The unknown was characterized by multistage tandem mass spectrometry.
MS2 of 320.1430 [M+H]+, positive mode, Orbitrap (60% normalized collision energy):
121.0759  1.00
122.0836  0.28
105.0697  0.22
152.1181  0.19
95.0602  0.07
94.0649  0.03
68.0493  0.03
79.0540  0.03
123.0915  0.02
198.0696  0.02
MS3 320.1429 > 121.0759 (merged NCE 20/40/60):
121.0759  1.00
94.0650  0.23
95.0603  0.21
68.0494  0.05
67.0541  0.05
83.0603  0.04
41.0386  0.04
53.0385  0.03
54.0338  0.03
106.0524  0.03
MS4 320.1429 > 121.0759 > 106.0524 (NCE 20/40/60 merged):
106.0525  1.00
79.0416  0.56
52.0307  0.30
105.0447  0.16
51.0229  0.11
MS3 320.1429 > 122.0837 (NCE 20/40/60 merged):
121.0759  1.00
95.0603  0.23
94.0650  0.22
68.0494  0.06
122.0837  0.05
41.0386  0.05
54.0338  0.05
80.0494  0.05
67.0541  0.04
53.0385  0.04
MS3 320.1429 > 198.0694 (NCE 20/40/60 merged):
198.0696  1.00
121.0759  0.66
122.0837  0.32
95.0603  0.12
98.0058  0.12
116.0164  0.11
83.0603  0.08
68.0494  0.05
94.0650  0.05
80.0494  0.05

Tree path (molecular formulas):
C16H22N3O2S+ -(C9H13NO2S)-> C7H9N2+ -(CH3)-> C6H6N2+
C16H22N3O2S+ -(C9H12NO2S)-> C7H10N2+
C16H22N3O2S+ -(C8H10O)-> C8H12N3OS+
Give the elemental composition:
C16H21N3O2S
Assigned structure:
Cc1cnn(CC2CN(S(=O)(=O)CCc3ccccc3)C2)c1
